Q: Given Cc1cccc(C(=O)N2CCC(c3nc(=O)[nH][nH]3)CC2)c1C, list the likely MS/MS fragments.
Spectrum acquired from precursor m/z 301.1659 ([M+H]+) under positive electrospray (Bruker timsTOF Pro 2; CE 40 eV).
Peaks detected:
Strong, above 30% of base peak: 105.0706	133.0657
Medium, 5-30%: 79.0547	103.0553
Weak, below 5%: 77.0393
